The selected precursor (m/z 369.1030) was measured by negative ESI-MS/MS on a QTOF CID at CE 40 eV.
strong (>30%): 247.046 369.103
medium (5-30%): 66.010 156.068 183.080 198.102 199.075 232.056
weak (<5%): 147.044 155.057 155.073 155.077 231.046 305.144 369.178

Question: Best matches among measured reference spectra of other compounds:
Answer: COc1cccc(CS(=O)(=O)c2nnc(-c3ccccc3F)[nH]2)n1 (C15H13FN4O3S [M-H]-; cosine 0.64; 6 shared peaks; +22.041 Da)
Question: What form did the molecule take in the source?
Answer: [M-H]-
Question: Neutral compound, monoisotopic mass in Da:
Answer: 370.1100
Question: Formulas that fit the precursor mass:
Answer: C18H18N4O3S (+0.9 ppm), C13H18F4N4O2S (+4.4 ppm), C15H28ClO4PS (-8.6 ppm); 124 CHNOPSFCl formulas within 10 ppm
Question: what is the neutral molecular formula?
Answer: C18H18N4O3S
Question: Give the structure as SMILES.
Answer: COc1cccc(CS(=O)(=O)c2nc(-c3ccc4c(c3)CCC4)n[nH]2)n1
Question: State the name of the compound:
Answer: 2-({[3-(2,3-dihydro-1H-inden-5-yl)-1H-1,2,4-triazol-5-yl]sulfonyl}methyl)-6-methoxypyridine
